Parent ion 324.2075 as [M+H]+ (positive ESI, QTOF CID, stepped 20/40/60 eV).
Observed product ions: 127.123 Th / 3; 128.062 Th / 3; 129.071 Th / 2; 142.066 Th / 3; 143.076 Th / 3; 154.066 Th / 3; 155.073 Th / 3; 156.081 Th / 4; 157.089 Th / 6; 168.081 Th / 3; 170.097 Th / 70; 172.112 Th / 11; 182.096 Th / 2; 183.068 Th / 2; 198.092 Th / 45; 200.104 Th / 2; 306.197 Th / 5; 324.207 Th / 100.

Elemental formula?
C20H25N3O
Annotated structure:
Cc1nc2ccccc2c(C)c1CC(=O)N1CCN(C2CC2)CC1
